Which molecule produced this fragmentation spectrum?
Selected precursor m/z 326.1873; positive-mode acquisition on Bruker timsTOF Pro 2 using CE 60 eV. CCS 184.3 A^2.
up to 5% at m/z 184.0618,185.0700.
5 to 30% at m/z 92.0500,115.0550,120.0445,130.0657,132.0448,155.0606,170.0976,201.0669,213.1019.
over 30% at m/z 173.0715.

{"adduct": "[M+H]+", "formula": "C19H23N3O2", "name": "N-(cyclobutylmethyl)-3-(3-cyclopropyl-4-oxo-3,4-dihydroquinazolin-2-yl)propanamide", "smiles": "O=C(CCc1nc2ccccc2c(=O)n1C1CC1)NCC1CCC1"}
